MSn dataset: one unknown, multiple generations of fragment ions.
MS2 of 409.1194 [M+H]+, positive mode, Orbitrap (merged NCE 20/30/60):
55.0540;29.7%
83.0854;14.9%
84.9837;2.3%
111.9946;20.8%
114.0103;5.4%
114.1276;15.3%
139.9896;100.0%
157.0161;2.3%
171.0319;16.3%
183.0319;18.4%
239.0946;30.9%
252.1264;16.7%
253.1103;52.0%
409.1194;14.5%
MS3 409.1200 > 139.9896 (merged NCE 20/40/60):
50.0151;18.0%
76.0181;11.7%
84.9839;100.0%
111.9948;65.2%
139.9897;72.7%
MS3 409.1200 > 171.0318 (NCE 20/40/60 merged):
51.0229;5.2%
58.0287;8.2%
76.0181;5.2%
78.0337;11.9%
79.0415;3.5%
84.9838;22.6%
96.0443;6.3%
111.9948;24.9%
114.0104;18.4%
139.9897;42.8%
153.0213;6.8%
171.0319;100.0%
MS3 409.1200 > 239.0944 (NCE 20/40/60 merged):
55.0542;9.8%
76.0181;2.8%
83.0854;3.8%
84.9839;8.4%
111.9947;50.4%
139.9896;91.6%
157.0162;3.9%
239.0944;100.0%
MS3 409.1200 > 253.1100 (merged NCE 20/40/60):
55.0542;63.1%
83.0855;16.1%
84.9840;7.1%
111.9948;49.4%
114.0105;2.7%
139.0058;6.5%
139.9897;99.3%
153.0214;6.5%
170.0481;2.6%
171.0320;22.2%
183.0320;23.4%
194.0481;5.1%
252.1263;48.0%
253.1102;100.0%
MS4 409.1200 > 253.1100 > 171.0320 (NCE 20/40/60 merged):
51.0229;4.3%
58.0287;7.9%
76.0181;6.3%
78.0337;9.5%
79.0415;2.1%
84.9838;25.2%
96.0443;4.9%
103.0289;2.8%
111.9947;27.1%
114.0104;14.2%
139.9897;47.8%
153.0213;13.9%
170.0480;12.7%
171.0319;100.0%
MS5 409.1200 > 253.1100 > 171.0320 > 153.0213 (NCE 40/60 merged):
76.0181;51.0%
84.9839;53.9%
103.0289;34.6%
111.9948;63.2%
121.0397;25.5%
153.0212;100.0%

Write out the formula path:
C19H23Cl2N4O2+ -(C13H20ClN3O)-> C6H3ClNO+
C19H23Cl2N4O2+ -(C12H15ClN2O)-> C7H8ClN2O+
C19H23Cl2N4O2+ -(C7H7ClN2O)-> C12H16ClN2O+
C19H23Cl2N4O2+ -(C6H5ClN2O)-> C13H18ClN2O+ -(C6H10)-> C7H8ClN2O+ -(H2O)-> C7H6ClN2+
{"formula": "C19H22Cl2N4O2", "smiles": "CC(C)CC(CN(C)C(=O)c1ccncc1Cl)NC(=O)c1ccncc1Cl"}
